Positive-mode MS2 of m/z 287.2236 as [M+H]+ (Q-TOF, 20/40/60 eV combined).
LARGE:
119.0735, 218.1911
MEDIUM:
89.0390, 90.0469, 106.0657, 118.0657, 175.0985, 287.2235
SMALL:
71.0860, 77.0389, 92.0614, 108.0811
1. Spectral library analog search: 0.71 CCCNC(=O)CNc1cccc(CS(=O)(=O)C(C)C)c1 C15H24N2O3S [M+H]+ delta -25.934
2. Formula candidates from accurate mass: C14H27FN4O (-2.0 ppm), C17H26N4 (+2.0 ppm), C16H31ClN2 (-4.4 ppm), C16H30O4 (+6.7 ppm); 6 CHNOPSFCl formulas within 10 ppm
3. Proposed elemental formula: C17H26N4
4. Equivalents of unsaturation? 7
5. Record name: N-(2,2-diethylbutyl)-3-[(1H-1,2,4-triazol-1-yl)methyl]aniline
6. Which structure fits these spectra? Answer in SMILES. n1cncn1Cc1cccc(NCC(CC)(CC)CC)c1
